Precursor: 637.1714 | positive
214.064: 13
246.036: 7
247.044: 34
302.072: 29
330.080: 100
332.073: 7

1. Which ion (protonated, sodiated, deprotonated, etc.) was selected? [2M+Na]+
2. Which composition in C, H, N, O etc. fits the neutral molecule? C13H14FN5OS
3. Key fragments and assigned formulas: 246.036 C11H10FNNaOS+
4. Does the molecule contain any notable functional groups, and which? lactam; thioether; benzene ring; aryl fluoride
5. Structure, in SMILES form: Cn1nnnc1SC1CCCN(c2cccc(F)c2)C1=O
6. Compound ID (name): 1-(3-fluorophenyl)-3-[(1-methyl-1H-1,2,3,4-tetrazol-5-yl)sulfanyl]piperidin-2-one
7. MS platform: Bruker timsTOF Pro 2
8. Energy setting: 40 eV
9. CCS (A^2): 233.9
